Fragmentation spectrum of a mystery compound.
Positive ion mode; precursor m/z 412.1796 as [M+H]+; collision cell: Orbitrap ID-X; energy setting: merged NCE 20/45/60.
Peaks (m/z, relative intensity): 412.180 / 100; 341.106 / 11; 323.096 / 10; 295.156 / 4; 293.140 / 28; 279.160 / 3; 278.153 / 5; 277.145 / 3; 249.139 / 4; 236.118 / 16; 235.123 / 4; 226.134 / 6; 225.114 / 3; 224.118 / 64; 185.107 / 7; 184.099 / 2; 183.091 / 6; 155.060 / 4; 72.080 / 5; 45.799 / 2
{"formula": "C21H25N5O2S", "name": "3-[3,5-DIMETHYL-4-(PYRROLIDINE-1-SULFONYL)-1H-PYRAZOL-1-YL]-6-(4-ETHYLPHENYL)PYRIDAZINE", "smiles": "CCc1ccc(-c2ccc(-n3nc(C)c(S(=O)(=O)N4CCCC4)c3C)nn2)cc1"}
